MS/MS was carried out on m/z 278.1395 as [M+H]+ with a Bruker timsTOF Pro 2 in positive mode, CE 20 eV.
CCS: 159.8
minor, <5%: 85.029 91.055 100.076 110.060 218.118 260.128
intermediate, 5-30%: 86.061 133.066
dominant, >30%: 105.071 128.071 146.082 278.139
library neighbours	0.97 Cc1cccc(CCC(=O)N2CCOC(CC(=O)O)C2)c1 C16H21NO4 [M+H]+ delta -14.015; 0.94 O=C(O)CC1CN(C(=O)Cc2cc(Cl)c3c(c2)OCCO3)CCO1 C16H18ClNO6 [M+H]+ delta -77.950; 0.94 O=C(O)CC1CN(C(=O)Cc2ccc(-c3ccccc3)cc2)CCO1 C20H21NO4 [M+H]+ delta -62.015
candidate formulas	C15H19NO4 (+2.9 ppm), C13H21F2NOS (+3.7 ppm), C9H20N5O3P (+6.7 ppm), C16H20FNS (+7.8 ppm), C15H20ClN3 (-8.5 ppm); 16 CHNOPSFCl formulas within 10 ppm
formula	C15H19NO4
fragments	218.118 C13H16NO2+, 146.082 C6H12NO3+, 133.066 C9H9O+, 128.071 C6H10NO2+, 105.071 C8H9+, 86.061 C4H8NO+
smiles	O=C(O)CC1CN(C(=O)CCc2ccccc2)CCO1
name	2-[4-(3-phenylpropanoyl)morpholin-2-yl]acetic acid
